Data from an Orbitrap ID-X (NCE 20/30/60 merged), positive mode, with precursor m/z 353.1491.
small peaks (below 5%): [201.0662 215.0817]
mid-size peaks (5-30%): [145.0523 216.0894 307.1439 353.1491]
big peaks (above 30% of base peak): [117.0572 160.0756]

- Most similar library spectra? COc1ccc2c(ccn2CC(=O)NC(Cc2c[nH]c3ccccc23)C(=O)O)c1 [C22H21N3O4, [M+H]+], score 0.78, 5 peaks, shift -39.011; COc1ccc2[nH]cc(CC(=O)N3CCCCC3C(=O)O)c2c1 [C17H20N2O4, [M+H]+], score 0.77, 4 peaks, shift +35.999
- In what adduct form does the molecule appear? [M+H]+
- Possible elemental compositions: C20H20N2O4 (-1.4 ppm), C9H22F2N4O8 (+3.6 ppm), C20H23ClF2O (+3.6 ppm), C13H26ClN4O3P (-3.6 ppm); 37 CHNOPSFCl formulas within 5 ppm
- Formula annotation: C20H20N2O4
- Compound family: Amino acids, peptides, and analogues
- Structure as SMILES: c1cn(CC(=O)NC(Cc2ccccc2)C(=O)O)c2ccc(OC)cc12
